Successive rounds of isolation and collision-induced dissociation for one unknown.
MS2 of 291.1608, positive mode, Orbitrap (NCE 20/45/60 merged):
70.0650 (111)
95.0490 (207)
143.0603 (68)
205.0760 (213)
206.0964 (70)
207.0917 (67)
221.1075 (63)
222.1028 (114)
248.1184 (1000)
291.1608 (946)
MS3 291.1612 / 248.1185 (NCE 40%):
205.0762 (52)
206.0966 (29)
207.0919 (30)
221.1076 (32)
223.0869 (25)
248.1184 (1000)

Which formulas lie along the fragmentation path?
C18H19N4+, minus C2H5N gives C16H14N3+
Q: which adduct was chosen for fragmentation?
[M+H]+
Which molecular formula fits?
C18H18N4
Elucidated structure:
c1ccc(-c2nc(N3CCNCC3)nc3ccccc23)cc1
Compound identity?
4-phenyl-2-(piperazin-1-yl)quinazoline
